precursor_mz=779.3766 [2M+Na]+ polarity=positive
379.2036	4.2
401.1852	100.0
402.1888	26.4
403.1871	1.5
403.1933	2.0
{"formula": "C23H26N2O3", "instrument": "Bruker timsTOF Pro 2", "collision_energy": "40 eV", "ccs": "270.2"}
